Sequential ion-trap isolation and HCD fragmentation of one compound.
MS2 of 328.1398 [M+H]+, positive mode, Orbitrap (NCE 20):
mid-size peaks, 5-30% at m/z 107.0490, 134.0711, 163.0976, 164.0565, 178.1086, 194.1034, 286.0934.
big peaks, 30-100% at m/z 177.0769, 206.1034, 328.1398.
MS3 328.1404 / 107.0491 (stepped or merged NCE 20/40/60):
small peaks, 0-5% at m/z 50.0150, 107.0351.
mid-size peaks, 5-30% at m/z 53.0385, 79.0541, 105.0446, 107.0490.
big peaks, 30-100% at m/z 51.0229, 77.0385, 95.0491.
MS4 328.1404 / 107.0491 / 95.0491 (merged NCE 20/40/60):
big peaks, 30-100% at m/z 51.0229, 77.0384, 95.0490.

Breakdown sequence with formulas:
C16H18N5O3+, minus C9H11N5O2 gives C7H7O+, minus C gives C6H7O+
Question: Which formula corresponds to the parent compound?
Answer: C16H17N5O3
Question: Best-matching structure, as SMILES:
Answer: CC(C)n1nccc1-c1nnc(NC(=O)COc2ccccc2)o1
